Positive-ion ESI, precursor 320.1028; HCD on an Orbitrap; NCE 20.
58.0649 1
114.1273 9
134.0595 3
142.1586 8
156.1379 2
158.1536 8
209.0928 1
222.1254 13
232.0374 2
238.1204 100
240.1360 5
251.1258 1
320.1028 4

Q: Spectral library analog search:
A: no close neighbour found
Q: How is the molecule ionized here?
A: [M+H]+
Q: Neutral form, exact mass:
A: 319.0950
Q: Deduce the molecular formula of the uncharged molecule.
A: C9H23NO7P2
Q: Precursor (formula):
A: C9H24NO7P2+
Q: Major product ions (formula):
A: 238.1204 C9H21NO4P+, 222.1254 C9H21NO3P+, 114.1273 C7H16N+
Q: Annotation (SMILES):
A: CCCCCN(C)CCC(O)(P(=O)(O)O)P(=O)(O)O
Q: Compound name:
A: Ibandronic Acid
